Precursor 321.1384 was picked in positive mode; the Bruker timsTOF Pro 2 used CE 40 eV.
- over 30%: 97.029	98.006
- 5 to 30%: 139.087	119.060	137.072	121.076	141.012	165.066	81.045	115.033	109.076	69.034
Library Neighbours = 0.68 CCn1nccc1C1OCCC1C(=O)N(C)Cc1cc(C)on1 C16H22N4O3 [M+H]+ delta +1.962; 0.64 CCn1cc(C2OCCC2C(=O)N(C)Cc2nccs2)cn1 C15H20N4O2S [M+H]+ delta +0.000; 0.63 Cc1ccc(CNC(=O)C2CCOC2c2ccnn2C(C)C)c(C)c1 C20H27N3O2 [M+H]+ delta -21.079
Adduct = [M+H]+
Formula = C15H20N4O2S
Fragments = 165.066 C8H9N2O2+, 141.012 C5H5N2OS+, 139.087 C7H11N2O+, 137.072 C7H9N2O+, 121.076 C7H9N2+, 119.060 C7H7N2+, 98.006 C4H4NS+, 97.029 C5H5O2+
Groups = amide; pyrazole; thiazole
Smiles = CC(C)n1cc(C2OCCC2C(=O)NCc2nccs2)cn1
